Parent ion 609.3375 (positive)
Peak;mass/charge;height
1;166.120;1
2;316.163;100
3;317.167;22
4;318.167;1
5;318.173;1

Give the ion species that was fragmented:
[2M+Na]+
Formula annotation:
C15H23N3O3
Any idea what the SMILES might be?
COc1ncccc1NC(=O)N1CCCOC(C(C)C)C1
Proposed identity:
N-(2-methoxypyridin-3-yl)-2-(propan-2-yl)-1,4-oxazepane-4-carboxamide
MS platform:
Bruker timsTOF Pro 2
Energy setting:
40 eV
CCS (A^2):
235.1
